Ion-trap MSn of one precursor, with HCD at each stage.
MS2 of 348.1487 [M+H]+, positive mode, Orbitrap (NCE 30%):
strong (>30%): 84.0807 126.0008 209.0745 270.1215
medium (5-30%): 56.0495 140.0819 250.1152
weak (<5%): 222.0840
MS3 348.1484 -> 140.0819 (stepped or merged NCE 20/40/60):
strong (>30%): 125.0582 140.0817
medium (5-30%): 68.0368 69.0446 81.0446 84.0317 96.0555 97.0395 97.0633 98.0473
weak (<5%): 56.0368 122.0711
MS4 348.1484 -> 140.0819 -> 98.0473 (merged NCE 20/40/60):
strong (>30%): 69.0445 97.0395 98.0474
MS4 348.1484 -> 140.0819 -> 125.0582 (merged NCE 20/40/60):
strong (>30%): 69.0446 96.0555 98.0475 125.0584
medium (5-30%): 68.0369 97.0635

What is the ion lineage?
C16H22N5O2S+ -(C10H12N2OS)-> C6H10N3O+ -(C2H4N)-> C4H6N2O+
C16H22N5O2S+ -(C10H12N2OS)-> C6H10N3O+ -(CH3)-> C5H7N3O+
{"formula": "C16H21N5O2S", "smiles": "Cc1ncsc1C(=O)N1CCCC(Oc2nccnc2N(C)C)C1"}
